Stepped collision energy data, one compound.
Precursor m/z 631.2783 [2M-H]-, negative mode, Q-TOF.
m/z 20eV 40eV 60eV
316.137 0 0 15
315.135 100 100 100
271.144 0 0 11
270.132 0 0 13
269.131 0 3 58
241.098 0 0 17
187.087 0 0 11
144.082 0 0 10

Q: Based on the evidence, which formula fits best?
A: C17H20N2O4
Q: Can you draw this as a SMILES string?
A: CCn1cc(C(=O)N2CCCC(O)(C(=O)O)C2)c2ccccc21
